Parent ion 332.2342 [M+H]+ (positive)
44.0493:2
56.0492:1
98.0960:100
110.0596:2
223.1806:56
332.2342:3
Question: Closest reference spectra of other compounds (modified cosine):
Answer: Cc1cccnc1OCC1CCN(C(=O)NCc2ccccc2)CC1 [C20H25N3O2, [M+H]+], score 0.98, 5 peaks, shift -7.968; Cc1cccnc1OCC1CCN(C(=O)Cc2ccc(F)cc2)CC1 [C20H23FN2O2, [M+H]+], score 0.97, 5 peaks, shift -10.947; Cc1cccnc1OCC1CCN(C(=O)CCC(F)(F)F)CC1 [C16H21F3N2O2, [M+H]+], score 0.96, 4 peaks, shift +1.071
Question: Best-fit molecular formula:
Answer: C19H29N3O2
Question: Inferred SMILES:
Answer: Cc1cnccc1OCC1CCN(C(=O)NC2CCCCC2)CC1
Question: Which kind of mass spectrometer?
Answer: Orbitrap ID-X
Question: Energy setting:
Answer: merged NCE 15/20/60
